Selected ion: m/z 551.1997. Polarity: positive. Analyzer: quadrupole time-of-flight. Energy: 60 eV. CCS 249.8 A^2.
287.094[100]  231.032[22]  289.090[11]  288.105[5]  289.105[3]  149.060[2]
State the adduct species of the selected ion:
[2M+Na]+
Proposed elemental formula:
C12H16N4OS
What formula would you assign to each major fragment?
287.094 C12H16N4NaOS+, 231.032 C8H8N4NaOS+
Inferred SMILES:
Cc1cc(C(=O)Nc2nccs2)nn1C(C)(C)C
